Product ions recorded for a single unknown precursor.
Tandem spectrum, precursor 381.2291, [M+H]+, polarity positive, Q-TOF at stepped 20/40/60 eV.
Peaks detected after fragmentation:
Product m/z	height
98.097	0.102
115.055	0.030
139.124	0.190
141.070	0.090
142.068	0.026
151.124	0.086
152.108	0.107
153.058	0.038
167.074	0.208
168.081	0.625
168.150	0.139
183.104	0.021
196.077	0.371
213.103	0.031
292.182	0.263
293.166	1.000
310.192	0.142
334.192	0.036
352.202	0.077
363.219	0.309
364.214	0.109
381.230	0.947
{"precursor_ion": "C22H29N4O2+", "fragments": "363.219 C22H27N4O+; 310.192 C19H24N3O+; 293.166 C19H21N2O+; 292.182 C19H22N3+; 196.077 C13H10NO+; 168.081 C12H10N+; 167.074 C12H9N+; 139.124 C8H15N2+", "formula": "C22H28N4O2", "smiles": "C(CN)C(=O)NCC1CCCCN1C(=O)c1cncc(-c2ccc(C)cc2)c1", "name": "3-amino-N-({1-[5-(4-methylphenyl)pyridine-3-carbonyl]piperidin-2-yl}methyl)propanamide"}
